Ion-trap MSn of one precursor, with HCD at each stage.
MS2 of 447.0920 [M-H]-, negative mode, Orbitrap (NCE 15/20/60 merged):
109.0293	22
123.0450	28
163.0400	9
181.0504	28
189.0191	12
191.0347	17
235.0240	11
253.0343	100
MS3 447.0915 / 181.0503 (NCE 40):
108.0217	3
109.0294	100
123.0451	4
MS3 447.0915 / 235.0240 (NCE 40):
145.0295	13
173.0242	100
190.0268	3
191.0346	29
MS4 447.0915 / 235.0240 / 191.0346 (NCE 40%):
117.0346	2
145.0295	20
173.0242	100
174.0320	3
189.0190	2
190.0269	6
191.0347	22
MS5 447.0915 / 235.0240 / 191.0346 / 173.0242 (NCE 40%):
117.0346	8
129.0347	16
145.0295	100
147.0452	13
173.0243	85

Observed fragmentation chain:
C21H19O11-, minus C12H10O7 gives C9H9O4-
C21H19O11-, minus C10H12O5 gives C11H7O6-, minus CO2 gives C10H7O4-, minus H2O gives C10H5O3-
Q: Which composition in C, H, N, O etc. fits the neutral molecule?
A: C21H20O11
Q: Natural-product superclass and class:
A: Shikimates and Phenylpropanoids; Phenylpropanoids (C6-C3)
Q: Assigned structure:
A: COc1ccc(C=CC(=O)OC(C(=O)O)C(O)(Cc2ccc(O)c(O)c2)C(=O)O)cc1O
Q: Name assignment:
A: Cimicifugic acid B
Q: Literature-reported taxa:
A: Actaea racemosa, Actaea simplex and 4 more
